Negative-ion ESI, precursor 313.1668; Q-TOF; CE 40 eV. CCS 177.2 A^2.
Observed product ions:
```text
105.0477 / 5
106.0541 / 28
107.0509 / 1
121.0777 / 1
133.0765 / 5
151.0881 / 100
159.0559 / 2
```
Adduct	[M-H]-
Formula	C17H22N4O2
Smiles	CCc1cnccc1CNC(=O)C1CCCOC1c1cn[nH]c1
